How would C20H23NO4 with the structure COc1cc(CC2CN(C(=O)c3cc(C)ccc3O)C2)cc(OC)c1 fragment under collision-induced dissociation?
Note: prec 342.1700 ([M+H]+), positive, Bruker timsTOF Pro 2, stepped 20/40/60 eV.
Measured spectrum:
| 质荷比 | 相对强度 | 归属 |
| ---: | ---: | ---: |
| 77.039 | 128 | C6H5+ |
| 79.055 | 50 | C6H7+ |
| 91.055 | 34 | C7H7+ |
| 105.071 | 23 | C8H9+ |
| 107.050 | 162 | C7H7O+ |
| 117.070 | 25 | C9H9+ |
| 121.065 | 56 | C8H9O+ |
| 133.065 | 40 | C9H9O+ |
| 135.045 | 1000 | C8H7O2+ |
| 137.060 | 25 | C8H9O2+ |
| 144.058 | 27 | C10H8O+ |
| 145.065 | 54 | C10H9O+ |
| 159.081 | 42 | C11H11O+ |
| 160.089 | 96 | C11H12O+ |
| 161.060 | 92 | C10H9O2+ |
| 175.076 | 27 | C11H11O2+ |
| 176.084 | 100 | C11H12O2+ |
| 191.107 | 637 | C12H15O2+ |
| 208.134 | 436 | C12H18NO2+ |
| 342.171 | 143 | C20H24NO4+ |
Ion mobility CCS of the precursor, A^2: 175.1
